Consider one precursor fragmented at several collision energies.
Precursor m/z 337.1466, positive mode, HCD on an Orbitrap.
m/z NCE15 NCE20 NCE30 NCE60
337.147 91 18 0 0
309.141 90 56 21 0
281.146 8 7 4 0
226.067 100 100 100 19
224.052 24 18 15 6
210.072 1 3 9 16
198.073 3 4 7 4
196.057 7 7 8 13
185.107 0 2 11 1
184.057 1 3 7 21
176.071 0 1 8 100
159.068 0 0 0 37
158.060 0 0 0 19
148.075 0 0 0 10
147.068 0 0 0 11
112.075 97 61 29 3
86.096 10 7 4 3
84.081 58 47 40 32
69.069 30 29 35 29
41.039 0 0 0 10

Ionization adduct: [M+H]+. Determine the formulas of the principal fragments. 112.075 C6H10NO+; 84.081 C5H10N+; 69.069 C5H9+. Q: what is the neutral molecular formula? C16H18F2N4O2. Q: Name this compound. [1-[4-(difluoromethoxy)phenyl]-5-methyltriazol-4-yl]-piperidin-1-ylmethanone. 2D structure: Cc1c(C(=O)N2CCCCC2)nnn1-c1ccc(OC(F)F)cc1.
